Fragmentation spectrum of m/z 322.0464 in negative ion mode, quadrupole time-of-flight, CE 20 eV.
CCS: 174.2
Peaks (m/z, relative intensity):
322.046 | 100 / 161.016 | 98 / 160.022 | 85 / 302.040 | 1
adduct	[M-H]-
formula	C17H10FN3OS
smiles	N#Cc1cc(F)ccc1NC(=O)c1cnc(-c2ccccc2)s1
